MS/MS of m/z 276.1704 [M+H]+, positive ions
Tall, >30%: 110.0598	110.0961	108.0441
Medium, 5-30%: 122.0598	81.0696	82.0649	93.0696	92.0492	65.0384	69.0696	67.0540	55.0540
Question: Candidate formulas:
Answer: C15H21N3O2 (-0.9 ppm), C8H21N9S (-3.4 ppm), C10H21F4N3O (+3.8 ppm); 5 CHNOPSFCl formulas within 5 ppm
Question: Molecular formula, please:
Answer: C15H21N3O2
Question: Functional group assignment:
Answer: amide, secondary amine, pyridine, pyrrolidine
Question: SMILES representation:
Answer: C1CCC2NCCC12NC(=O)COCc1ccccn1
Question: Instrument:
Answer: Orbitrap ID-X
Question: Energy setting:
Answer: NCE 60%
